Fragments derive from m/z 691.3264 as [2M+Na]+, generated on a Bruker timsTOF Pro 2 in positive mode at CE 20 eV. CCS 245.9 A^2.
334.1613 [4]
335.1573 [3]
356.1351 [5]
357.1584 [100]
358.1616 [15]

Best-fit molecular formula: C18H23FN2O3.
